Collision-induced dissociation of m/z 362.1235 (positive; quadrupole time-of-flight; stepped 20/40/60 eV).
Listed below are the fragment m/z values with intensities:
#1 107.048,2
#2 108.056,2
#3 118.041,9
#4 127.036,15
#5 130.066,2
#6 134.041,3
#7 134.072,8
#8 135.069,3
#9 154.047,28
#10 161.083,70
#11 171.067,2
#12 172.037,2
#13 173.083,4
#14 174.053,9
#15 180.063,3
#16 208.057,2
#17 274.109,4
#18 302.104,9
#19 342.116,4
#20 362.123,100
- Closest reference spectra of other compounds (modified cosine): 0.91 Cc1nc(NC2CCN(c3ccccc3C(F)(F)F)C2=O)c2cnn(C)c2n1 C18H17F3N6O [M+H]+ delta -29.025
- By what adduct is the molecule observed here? [M+H]+
- Monoisotopic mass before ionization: 361.1150
- Which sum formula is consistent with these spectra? C17H14F3N5O
- What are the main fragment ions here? 161.083 C8H9N4+, 154.047 C8H6F2N+, 127.036 C7H5F2+
- Functional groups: lactam, benzene ring, pyrimidine, trifluoromethyl
- Identify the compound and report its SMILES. O=C1C(Nc2ncnc3[nH]ccc23)CCN1c1ccccc1C(F)(F)F
